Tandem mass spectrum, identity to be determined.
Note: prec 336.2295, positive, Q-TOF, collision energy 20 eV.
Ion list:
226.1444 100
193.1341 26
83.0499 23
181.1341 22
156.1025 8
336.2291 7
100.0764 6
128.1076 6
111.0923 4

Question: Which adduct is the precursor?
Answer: [M+H]+
Question: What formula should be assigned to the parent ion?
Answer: C18H30N3O3+
Question: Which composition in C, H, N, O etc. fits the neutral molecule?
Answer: C18H29N3O3
Question: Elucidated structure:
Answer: Cc1nn(C)c(C)c1C1OCCC1CNC(=O)C1(O)CCCCC1
